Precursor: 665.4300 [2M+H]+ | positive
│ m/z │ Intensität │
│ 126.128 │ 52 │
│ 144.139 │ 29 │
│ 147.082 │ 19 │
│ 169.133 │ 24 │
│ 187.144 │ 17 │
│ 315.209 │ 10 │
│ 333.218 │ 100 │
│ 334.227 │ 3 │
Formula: C19H28N2O3
Precursor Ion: C38H57N4O6+
Smiles: COc1cccc2c1CCC2NC(=O)N1CC(C)(C)OC(C)(C)C1
Instrument: Bruker timsTOF Pro 2
Collision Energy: stepped 20/40/60 eV
Ccs: 269.6
